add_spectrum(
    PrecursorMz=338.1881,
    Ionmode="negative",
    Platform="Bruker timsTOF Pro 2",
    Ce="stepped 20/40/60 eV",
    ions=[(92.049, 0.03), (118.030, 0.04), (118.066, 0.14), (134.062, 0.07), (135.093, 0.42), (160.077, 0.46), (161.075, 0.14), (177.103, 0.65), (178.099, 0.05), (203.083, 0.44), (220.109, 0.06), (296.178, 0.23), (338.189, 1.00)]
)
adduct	[M-H]-
neutral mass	339.1947
precursor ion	C20H24N3O2-
fragments	296.178 C18H22N3O-; 220.109 C11H14N3O2-; 203.083 C11H11N2O2-; 177.103 C10H13N2O-; 160.077 C10H10NO-; 135.093 C8H11N2-; 134.062 C8H8NO-; 118.066 C8H8N-
neutral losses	C2H2O (ketene) to 296.178
formula	C20H25N3O2
rdbe	10
groups	amide; urea; benzene ring
smiles	CC(=O)Nc1cccc(C(C)NC(=O)NC(C)c2ccc(C)cc2)c1
